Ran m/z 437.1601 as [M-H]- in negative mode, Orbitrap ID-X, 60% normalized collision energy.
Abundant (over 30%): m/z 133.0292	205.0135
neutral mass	438.1679
formula	C25H26O7
fragments	133.0292 C8H5O2-
class	Fatty acid esters
groups	ester, lactone, phenol, methoxy, benzene ring, prenyl
smiles	COC(=O)C1(Cc2ccc(O)c(CC=C(C)C)c2)OC(=O)C(OC)=C1c1ccc(O)cc1
name	2-O-methylbutyrolactone I
